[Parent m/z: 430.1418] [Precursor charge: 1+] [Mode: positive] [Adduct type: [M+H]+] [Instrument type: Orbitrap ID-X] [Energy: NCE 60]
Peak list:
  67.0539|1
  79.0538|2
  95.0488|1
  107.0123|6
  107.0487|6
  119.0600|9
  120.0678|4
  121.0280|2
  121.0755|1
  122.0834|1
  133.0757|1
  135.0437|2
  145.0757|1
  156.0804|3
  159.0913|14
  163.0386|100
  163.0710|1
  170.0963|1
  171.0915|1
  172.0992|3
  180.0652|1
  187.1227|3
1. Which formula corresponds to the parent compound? C21H23N3O5S
2. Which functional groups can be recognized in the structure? amide, aniline nitrogen, sulfonamide, benzene ring, piperidine
3. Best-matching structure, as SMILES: CN1c2ccccc2N(C2CCN(C(=O)c3cccc4c3OCCO4)CC2)S1(=O)=O
